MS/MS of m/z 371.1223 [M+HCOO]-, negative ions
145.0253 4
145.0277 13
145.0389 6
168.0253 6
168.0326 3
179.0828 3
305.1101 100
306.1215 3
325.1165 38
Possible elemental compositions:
C16H17F3N2O2 (-0.4 ppm), C11H23FN4O2S2 (-1.7 ppm), C11H15FN8O3 (-3.1 ppm), C11H20F6N2S (-3.2 ppm); 54 CHNOPSFCl formulas within 10 ppm
Formula:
C16H17F3N2O2
2D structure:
O=C(Cc1cc(F)c(F)cc1F)NC1CCC(=O)NC1C1CC1
Instrument:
Bruker timsTOF Pro 2
Which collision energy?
20 eV
Collision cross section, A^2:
180.7
